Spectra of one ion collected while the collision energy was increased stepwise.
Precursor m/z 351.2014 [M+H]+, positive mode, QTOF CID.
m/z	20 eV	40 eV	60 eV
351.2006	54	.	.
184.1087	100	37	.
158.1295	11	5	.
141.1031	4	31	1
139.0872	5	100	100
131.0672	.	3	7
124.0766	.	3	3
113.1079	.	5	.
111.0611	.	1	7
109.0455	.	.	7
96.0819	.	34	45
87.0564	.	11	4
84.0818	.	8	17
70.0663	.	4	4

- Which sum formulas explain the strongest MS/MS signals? 184.1087 C8H14N3O2+, 158.1295 C7H16N3O+, 141.1031 C7H13N2O+, 96.0819 C6H10N+, 87.0564 C3H7N2O+, 84.0818 C5H10N+
- Suggest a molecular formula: C15H25F3N4O2
- Annotation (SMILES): NC(=O)CN1CCC(NC(=O)NC2CCCC(C(F)(F)F)C2)CC1
- Compound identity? 2-[4-({[3-(trifluoromethyl)cyclohexyl]carbamoyl}amino)piperidin-1-yl]acetamide
